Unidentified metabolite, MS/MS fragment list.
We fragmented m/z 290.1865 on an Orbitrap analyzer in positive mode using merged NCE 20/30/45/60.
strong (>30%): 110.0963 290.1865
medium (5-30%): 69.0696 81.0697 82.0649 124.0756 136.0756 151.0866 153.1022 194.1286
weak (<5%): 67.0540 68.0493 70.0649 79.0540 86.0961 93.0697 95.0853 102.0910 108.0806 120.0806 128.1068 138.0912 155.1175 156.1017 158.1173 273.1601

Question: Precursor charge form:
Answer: [M+H]+
Question: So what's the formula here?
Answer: C16H23N3O2
Question: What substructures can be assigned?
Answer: amide; methoxy; secondary amine; pyridine; pyrrolidine
Question: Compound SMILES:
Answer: COc1cc(CCNC(=O)C23CCCC2NCC3)ccn1
